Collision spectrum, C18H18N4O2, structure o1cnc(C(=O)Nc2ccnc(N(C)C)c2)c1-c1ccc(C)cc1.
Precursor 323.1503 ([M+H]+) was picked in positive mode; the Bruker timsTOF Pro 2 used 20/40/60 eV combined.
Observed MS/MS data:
masses = [323.152,186.055,164.082,162.067,158.061,149.059,139.087,130.066,122.083,120.032,119.050,103.055]
heights = [1.00,0.08,0.51,0.06,0.07,0.07,0.12,0.13,0.05,0.06,0.09,0.09]
